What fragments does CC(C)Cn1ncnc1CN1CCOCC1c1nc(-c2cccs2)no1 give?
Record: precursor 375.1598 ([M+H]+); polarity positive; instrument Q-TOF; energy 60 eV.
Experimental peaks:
STRONG, 30-100%: 137.017; 98.060
MEDIUM, 5-30%: 110.006; 108.998
WEAK, 0-5%: 82.996
CCS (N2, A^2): 187.4
